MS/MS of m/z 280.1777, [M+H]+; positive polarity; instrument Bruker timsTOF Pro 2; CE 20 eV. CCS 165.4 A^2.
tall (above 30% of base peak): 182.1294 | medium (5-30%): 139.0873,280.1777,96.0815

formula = C13H21N5O2
smiles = C1(=O)NCCN1C1CCN(Cc2nc(CC)no2)CC1
